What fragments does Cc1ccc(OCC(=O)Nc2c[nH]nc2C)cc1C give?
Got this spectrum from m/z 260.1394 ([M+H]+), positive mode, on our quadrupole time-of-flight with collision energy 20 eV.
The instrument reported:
81.0447 43
95.0607 81
96.0559 54
97.0636 98
98.0716 206
105.0704 46
107.0858 64
110.0717 940
121.0399 32
122.0730 30
124.0511 86
135.0810 684
138.0668 168
139.0745 464
163.0754 99
242.1286 28
260.1398 999
Ion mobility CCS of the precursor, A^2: 172.4
